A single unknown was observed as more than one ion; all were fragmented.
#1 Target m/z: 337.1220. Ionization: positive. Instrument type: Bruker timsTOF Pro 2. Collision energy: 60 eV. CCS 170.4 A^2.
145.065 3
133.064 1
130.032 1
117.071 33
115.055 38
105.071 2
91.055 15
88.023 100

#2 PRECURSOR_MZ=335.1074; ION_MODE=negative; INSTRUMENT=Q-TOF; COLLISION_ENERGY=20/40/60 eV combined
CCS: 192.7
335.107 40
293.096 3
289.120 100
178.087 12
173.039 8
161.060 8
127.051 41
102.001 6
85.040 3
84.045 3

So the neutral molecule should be 336.1147 from 337.1220 as [M+H]+, 336.1147 from 335.1074 as [M-H]-.
1. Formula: C16H20N2O4S
2. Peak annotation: from the [M+H]+ precursor, 145.065 C10H9O+, 117.071 C9H9+, 115.055 C9H7+, 91.055 C7H7+, 88.023 C3H6NS+
3. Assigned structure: CC(=O)N1CSCC1C(=O)NCC(Cc1ccccc1)C(=O)O
4. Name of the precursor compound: 3-[(3-acetyl-1,3-thiazolidin-4-yl)formamido]-2-benzylpropanoic acid
